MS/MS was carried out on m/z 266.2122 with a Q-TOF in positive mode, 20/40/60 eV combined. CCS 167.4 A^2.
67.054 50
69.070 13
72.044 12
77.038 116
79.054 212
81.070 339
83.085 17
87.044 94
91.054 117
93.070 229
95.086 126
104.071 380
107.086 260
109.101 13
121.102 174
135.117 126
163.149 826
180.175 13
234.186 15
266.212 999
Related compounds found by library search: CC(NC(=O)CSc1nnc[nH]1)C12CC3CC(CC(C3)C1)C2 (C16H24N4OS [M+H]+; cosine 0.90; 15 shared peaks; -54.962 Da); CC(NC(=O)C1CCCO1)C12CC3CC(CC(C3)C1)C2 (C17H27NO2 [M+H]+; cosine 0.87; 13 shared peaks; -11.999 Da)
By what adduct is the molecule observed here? [M+H]+
Monoisotopic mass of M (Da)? 265.2042
Which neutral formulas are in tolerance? C9H27N7S (+0.2 ppm), C13H28FNO3 (-1.5 ppm), C16H27NO2 (+2.8 ppm), C11H28ClN5 (+6.0 ppm), C9H24FN7O (+8.6 ppm)
Which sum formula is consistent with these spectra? C16H27NO2
Anyone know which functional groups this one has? amide, methoxy
What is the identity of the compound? N-[1-(adamantan-1-yl)ethyl]-3-methoxypropanamide
Can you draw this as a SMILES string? COCCC(=O)NC(C)C12CC3CC(CC(C3)C1)C2
